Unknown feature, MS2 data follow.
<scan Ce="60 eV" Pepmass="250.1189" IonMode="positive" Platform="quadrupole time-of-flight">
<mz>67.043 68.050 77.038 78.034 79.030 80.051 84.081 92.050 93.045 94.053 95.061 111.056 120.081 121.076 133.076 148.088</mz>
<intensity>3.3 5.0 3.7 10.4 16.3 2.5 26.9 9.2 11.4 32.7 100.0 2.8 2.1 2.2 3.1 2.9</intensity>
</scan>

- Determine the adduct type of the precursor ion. [M+H]+
- Calc. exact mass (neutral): 249.1113
- Fragment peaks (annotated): 95.061 C5H7N2+; 94.053 C5H6N2+; 93.045 C5H5N2+; 84.081 C5H10N+; 79.030 C4H3N2+
- Give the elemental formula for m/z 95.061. C5H7N2+
- Loss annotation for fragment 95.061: C7H9NO3
- Empirical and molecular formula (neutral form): C12H15N3O3
- Compute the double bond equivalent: 7
- Present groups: carboxylic acid; amide; piperidine; pyrimidine
- Suggested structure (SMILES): Cc1nccc(C(=O)N2CCCCC2C(=O)O)n1
